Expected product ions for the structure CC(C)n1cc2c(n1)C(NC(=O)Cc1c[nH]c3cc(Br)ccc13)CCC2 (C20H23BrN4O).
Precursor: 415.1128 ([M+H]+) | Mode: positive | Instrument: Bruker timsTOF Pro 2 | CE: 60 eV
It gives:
77.039=2 = C6H5+ | 81.058=2 = C5H7N+ | 94.066=12 = C6H8N+ | 121.076=100 = C7H9N2+ | 163.123=10 = C10H15N2+
CCS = 192.6
